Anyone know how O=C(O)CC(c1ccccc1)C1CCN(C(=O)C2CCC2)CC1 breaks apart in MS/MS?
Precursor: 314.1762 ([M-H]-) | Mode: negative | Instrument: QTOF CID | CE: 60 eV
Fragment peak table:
77.040 67 C6H5-
98.062 96 C5H8NO-
108.044 26 C6H6NO-
109.066 74 C7H9O-
111.082 26 C7H11O-
134.060 73 C8H8NO-
138.092 100 C8H12NO-
157.102 43 C12H13-
